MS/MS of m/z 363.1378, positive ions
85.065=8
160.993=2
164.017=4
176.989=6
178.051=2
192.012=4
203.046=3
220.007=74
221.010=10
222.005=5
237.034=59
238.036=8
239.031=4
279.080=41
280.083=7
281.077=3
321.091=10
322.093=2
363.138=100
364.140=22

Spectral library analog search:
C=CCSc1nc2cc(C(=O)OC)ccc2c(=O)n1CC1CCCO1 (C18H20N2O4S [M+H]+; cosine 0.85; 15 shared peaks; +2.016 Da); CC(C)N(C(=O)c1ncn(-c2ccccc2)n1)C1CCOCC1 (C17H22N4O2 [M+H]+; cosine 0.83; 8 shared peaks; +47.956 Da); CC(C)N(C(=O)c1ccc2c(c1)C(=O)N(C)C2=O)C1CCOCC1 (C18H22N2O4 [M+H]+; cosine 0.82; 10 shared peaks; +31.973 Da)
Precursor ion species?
[M+H]+
What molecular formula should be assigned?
C18H22N2O4S
Major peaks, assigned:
321.091 C15H17N2O4S+; 279.080 C13H15N2O3S+; 220.007 C10H6NO3S+
Suggested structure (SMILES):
CCCSc1nc2cc(C(=O)OC)ccc2c(=O)n1CC1CCCO1
Which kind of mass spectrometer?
Bruker timsTOF Pro 2
Which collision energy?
stepped 20/40/60 eV
Collision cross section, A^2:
187.3
